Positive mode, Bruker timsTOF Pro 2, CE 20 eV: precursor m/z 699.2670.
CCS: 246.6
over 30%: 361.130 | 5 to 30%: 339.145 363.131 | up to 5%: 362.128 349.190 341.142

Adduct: [2M+Na]+
Formula: C17H23ClN2O3
